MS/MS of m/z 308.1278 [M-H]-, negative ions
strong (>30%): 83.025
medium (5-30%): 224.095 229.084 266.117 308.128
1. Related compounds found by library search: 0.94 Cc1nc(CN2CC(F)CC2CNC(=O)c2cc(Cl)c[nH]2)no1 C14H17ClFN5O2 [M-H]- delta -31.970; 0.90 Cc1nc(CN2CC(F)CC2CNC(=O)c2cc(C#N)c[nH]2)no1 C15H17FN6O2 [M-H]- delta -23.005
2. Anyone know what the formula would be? C12H16FN7O2
3. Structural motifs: amide; tertiary amine; pyrrolidine
4. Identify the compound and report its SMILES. Cc1nc(CN2CC(F)CC2CNC(=O)c2c[nH]nn2)no1
5. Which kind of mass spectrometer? Bruker timsTOF Pro 2
6. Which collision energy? 20 eV
7. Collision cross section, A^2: 168.0
